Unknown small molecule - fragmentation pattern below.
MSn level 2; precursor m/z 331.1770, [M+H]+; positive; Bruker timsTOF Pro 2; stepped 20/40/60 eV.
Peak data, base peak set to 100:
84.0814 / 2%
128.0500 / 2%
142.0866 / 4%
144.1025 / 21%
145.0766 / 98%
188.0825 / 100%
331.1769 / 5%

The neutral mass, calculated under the [M+H]+ assumption, is 331.1770 - 1.0073 = 330.1697 Da.
39 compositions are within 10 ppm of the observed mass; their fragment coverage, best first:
C17H22N4O3 +1.6 ppm, 100%
C13H18N10O +9.7 ppm, 100%
C15H19FN8 -5.9 ppm, 89%
Tied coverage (C17H22N4O3 / C13H18N10O). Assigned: C17H22N4O3 | +1.6 ppm | RDBE 9
Interpretation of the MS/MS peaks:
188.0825 C10H10N3O+, loss of C7H13NO2
145.0766 C9H9N2+, loss of C8H14N2O3
144.1025 C7H14NO2+, loss of C10H9N3O
142.0866 C7H12NO2+, loss of C10H11N3O
Product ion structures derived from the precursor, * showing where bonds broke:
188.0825 *C(=O)NCc1nc2ccccc2n1C
145.0766 *Cc1nc2ccccc2n1C
144.1025 *N1CCCC(C(=O)OC)C1
142.0866 *N1CCCC(C(=O)OC)C1
Hence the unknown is COC(=O)C1CCCN(C(=O)NCc2nc3ccccc3n2C)C1, corresponding to C17H22N4O3.
